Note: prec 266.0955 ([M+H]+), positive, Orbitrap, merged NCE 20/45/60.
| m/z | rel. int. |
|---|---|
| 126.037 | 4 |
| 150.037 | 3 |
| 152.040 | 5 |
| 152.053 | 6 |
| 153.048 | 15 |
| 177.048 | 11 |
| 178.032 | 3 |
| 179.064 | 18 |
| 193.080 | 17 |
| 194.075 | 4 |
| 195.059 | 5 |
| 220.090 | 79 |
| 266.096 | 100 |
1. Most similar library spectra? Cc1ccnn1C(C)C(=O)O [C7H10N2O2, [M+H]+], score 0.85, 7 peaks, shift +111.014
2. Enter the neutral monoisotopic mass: 265.0885
3. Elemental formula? C12H15N3O2S
4. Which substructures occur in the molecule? carboxylic acid; thiophene; pyrimidine
5. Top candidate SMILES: Cc1nc(NC(C)C(=O)O)c2c(C)c(C)sc2n1
